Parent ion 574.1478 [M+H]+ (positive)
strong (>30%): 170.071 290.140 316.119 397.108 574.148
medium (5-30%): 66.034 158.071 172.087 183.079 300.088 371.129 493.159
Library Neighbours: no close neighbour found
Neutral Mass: 573.1406
Formula: C25H22F3N7O4S
Precursor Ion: C25H23F3N7O4S+
Class: Organonitrogen compounds / Amines
Smiles: O(c1ccc(NC(=O)Nc2ccc(N(C)c3ccnc(Nc4cccc(S(N)(=O)=O)c4)n3)cc2)cc1)C(F)(F)F
Instrument: Orbitrap ID-X, MSn scans merged into one pseudo-MS2
Collision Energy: stepped or merged NCE 20/40/45/60
